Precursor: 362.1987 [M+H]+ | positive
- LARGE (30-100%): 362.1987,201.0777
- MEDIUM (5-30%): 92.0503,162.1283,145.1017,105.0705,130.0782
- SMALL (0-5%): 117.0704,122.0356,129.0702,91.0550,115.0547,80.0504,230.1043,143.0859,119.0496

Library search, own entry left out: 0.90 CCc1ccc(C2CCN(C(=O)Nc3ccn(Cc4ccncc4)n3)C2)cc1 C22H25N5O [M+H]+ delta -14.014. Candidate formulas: C18H24FN5O2 (+0.1 ppm), C21H23N5O (+3.2 ppm), C17H29ClFN3O2 (-5.0 ppm); 41 CHNOPSFCl formulas within 10 ppm. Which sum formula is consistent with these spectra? C21H23N5O. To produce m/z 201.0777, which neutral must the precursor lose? C11H15N. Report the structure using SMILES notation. Cc1cccc(C2CCN(C(=O)Nc3ccn(Cc4ccncc4)n3)C2)c1. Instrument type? Bruker timsTOF Pro 2. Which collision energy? stepped 20/40/60 eV. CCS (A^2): 200.0.
